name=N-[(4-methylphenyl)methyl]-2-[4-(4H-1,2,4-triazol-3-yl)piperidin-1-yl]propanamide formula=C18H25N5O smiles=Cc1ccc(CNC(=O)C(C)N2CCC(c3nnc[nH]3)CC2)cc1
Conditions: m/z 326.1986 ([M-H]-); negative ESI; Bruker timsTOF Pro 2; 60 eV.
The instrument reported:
MINOR, <5%	205.1123; 175.0982; 81.0350
MODERATE, 5-30%	177.1161; 134.0711; 120.0562; 108.0560
MAJOR, >30%	151.0993; 149.0829; 107.0496; 94.0414
